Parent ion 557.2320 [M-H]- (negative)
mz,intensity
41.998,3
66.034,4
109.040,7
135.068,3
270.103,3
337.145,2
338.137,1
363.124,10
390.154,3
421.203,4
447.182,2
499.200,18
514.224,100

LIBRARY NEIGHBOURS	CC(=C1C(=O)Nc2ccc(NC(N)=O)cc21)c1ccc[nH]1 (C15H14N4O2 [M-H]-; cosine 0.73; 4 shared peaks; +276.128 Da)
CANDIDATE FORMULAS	C18H38ClF3N6O8 (+0.2 ppm), C30H31FN6O4 (+0.3 ppm), C26H36F2N2O9 (+0.7 ppm), C24H38F4N2O6S (+1.1 ppm); 232 CHNOPSFCl formulas within 5 ppm
FORMULA	C30H31FN6O4
FRAGMENTS	514.224 C29H29FN5O3-, 109.040 C5H5N2O-, 66.034 C4H4N-, 41.998 CNO-
NEUTRAL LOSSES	CHNO (isocyanic acid) to 514.224
DIAGNOSTIC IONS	41.998 = cyanate
GROUPS	amide; methoxy; benzene ring; pyrazole; aryl fluoride
SMILES	COc1c(C)cc(NC(=O)c2nn(Cc3ccc(F)cc3)c3c2CN(C(=O)c2ccc[nH]2)CC3(C)C(N)=O)cc1C
INSTRUMENT	Orbitrap ID-X
COLLISION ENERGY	NCE 30
